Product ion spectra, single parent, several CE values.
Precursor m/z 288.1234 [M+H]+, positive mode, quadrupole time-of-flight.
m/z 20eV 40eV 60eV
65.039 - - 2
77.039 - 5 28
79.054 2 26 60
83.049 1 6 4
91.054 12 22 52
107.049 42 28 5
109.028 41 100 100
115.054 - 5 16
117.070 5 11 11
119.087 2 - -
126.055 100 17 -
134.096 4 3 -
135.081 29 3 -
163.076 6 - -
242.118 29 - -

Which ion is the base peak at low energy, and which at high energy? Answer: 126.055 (C6H8NO2+) and 109.028 (C6H5O2+), respectively.
What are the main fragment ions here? 242.118 C15H16NO2+, 135.081 C9H11O+, 126.055 C6H8NO2+, 117.070 C9H9+, 115.054 C9H7+, 109.028 C6H5O2+, 107.049 C7H7O+, 91.054 C7H7+
Which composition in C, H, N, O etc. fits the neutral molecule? C16H17NO4
Enter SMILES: CCC(NC(=O)c1ccc(C)o1)(C(=O)O)c1ccccc1
